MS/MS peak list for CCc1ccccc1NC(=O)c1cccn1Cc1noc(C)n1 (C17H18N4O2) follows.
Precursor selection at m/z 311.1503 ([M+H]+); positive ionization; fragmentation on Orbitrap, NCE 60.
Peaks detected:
TALL [above 30% of base peak] | 69.0444
MEDIUM [5-30%] | 80.0492 105.0444
SHORT [below 5%] | 106.0285 130.0650 162.0661 134.0235
